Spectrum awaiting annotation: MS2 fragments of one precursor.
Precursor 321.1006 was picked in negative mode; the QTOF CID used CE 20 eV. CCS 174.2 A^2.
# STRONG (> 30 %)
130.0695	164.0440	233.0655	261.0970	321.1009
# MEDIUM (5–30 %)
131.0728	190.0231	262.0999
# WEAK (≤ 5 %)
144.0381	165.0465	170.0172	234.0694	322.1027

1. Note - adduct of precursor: [M-H]-
2. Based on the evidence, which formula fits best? C12H17F3N4OS
3. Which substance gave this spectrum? 2,2-dimethyl-N-[1-(2,2,2-trifluoroethyl)-1H-pyrazol-4-yl]thiomorpholine-4-carboxamide
4. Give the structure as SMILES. CC1(C)CN(C(=O)Nc2cnn(CC(F)(F)F)c2)CCS1
